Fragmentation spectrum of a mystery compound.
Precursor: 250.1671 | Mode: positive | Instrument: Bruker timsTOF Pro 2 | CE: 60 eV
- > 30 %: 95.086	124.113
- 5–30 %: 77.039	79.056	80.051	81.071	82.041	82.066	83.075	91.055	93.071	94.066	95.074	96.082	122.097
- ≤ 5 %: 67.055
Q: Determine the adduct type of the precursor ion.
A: [M+H]+
Q: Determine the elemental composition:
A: C12H19N5O
Q: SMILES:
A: O=C(NCc1c[nH]nn1)C12CCCCC1NCC2
